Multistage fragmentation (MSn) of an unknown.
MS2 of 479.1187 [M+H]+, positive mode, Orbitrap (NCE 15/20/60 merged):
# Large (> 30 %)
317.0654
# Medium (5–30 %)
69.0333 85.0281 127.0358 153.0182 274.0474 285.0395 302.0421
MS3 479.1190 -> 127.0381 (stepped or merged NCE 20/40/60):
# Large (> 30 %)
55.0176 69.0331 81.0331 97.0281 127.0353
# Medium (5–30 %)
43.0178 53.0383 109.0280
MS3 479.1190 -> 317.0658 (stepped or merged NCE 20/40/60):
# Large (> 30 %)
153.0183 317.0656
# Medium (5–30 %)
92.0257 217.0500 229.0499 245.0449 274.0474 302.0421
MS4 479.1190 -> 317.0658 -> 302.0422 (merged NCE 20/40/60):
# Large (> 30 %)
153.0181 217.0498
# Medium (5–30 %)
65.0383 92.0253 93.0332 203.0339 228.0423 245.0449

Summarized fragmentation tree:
C22H23O12+ -(C16H16O9)-> C6H7O3+
C22H23O12+ -(C6H10O5)-> C16H13O7+ -(CH3)-> C15H10O7+
formula: C22H22O12
class: Flavonoid glycosides
np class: Shikimates and Phenylpropanoids; Flavonoids; Flavonols
smiles: COc1cc(-c2oc3cc(O)cc(O)c3c(=O)c2OC2OC(CO)C(O)C(O)C2O)ccc1O
name: isorhamnetin-3-O-glucoside
